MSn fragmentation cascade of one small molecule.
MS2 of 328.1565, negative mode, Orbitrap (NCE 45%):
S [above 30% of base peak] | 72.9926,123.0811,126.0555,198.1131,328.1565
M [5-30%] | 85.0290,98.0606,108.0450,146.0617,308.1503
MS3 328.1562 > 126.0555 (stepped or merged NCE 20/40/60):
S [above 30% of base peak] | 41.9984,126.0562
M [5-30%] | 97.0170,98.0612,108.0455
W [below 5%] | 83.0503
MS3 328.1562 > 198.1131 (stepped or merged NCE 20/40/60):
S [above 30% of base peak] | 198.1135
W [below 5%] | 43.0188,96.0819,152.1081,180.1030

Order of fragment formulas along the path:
C16H23FNO5- -(C10H15FO3)-> C6H8NO2-
C16H23FNO5- -(C6H7FO2)-> C10H16NO3-
{"adduct": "[M-H]-", "formula": "C16H24FNO5", "smiles": "O=C(O)C1CCC(C2CCN(C(=O)C3(F)CCOCC3)CC2)O1"}
